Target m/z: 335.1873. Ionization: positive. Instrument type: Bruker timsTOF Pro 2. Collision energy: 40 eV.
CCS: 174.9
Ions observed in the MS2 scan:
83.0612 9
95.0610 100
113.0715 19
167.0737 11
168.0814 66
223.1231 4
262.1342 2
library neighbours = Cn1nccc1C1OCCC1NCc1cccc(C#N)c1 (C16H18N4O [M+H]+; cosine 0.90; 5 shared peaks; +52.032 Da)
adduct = [M+H]+
formula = C20H22N4O
name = (2S,3S)-2-(1-methyl-1H-pyrazol-5-yl)-N-{[3-(pyridin-3-yl)phenyl]methyl}oxolan-3-amine
smiles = Cn1nccc1C1OCCC1NCc1cccc(-c2cccnc2)c1
